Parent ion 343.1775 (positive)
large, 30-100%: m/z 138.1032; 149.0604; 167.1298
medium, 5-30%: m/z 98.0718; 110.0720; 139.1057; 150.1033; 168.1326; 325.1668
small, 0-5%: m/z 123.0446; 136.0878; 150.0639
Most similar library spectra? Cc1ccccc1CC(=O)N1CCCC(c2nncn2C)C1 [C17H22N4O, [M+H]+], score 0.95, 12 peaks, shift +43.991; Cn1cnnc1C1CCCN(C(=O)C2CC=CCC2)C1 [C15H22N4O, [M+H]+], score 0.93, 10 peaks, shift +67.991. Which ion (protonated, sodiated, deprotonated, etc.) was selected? [M+H]+. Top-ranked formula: C18H22N4O3. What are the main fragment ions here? 325.1668 C18H21N4O2+; 167.1298 C8H15N4+; 150.1033 C8H12N3+; 149.0604 C9H9O2+; 138.1032 C7H12N3+; 136.0878 C7H10N3+; 110.0720 C5H8N3+; 98.0718 C4H8N3+. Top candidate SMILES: Cn1cnnc1C1CCCN(C(=O)Cc2ccc3c(c2)OCCO3)C1. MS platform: Bruker timsTOF Pro 2. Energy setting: 40 eV.
